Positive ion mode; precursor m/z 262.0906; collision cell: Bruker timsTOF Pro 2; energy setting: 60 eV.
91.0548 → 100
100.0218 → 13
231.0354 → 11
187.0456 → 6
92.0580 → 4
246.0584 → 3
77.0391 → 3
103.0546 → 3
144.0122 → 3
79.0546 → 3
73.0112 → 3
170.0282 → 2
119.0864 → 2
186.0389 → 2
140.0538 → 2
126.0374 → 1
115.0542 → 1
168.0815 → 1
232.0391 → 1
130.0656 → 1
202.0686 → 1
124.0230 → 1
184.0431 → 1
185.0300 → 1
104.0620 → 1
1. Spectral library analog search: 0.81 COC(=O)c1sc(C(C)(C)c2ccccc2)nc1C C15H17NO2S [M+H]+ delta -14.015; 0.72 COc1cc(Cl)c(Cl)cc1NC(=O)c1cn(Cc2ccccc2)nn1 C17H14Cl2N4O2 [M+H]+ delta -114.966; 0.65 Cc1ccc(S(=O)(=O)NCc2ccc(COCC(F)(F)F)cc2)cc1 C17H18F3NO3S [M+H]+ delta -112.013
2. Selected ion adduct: [M+H]+
3. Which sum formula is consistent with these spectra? C14H15NO2S
4. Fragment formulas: 246.0584 C13H12NO2S+; 231.0354 C12H9NO2S+; 187.0456 C11H9NS+; 100.0218 C4H6NS+; 77.0391 C6H5+
5. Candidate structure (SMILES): Cc1nc(C(C)(C)c2ccccc2)sc1C(=O)O
